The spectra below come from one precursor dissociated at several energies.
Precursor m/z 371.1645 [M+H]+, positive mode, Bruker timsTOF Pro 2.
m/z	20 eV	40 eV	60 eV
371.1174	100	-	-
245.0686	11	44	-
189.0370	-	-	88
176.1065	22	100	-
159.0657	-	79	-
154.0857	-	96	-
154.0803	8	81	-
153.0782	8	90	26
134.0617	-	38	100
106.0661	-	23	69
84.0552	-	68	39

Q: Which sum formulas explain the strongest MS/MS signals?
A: 176.1065 C11H14NO+
Q: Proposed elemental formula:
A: C17H26N2O5S
Q: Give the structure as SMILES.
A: OC(=O)C(CC)Cc1ccc(NS(=O)(=O)N2CCC(OC)CC2)cc1
